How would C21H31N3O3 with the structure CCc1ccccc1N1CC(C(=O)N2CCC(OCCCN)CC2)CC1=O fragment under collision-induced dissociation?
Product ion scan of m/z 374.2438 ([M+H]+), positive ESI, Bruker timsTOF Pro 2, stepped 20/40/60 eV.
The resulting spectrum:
84.0806 15 C5H10N+
112.0394 3 C5H6NO2+
118.0656 6 C8H8N+
119.0732 31 C8H9N+
134.0968 57 C9H12N+
140.0711 6 C7H10NO2+
158.0815 10
166.0868 7 C9H12NO2+
188.1077 3 C12H14NO+
241.1562 5 C12H21N2O3+
299.1760 4 C18H23N2O2+
374.2448 100 C21H32N3O3+
Ion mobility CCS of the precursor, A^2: 187.3
